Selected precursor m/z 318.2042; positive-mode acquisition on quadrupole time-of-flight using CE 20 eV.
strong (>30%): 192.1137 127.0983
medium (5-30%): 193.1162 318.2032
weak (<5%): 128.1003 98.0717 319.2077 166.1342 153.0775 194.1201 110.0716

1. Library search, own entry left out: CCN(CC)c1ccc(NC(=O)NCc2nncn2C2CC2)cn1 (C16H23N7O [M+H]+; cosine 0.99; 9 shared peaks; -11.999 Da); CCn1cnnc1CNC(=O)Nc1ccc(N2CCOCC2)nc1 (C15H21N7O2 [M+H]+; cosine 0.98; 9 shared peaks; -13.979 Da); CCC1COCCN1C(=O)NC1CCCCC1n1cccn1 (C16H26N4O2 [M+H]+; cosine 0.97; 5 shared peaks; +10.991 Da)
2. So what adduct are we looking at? [M+H]+
3. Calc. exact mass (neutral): 317.1964
4. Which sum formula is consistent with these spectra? C15H23N7O
5. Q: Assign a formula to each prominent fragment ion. 192.1137 C10H14N3O+; 127.0983 C5H11N4+
6. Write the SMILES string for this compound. CCN(CC)c1ccc(NC(=O)NCc2nncn2CC)cn1
7. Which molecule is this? 1-[6-(diethylamino)pyridin-3-yl]-3-[(4-ethyl-4H-1,2,4-triazol-3-yl)methyl]urea
